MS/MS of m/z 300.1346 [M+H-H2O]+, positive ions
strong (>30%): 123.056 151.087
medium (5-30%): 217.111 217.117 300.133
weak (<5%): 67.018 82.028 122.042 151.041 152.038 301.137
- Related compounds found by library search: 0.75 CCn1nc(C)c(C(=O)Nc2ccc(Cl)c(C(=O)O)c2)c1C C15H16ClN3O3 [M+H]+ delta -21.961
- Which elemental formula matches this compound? C16H19N3O4
- Peak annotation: 151.087 C8H11N2O+; 123.056 C6H7N2O+
- Proposed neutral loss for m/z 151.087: C8H7NO2
- List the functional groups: carboxylic acid; amide; methoxy; benzene ring; pyrazole
- In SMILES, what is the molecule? O=C(O)c1ccc(NC(=O)c2c(C)nn(CC)c2C)cc1OC
- MS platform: Bruker timsTOF Pro 2
- CE: 20/40/60 eV combined
- CCS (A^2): 172.5
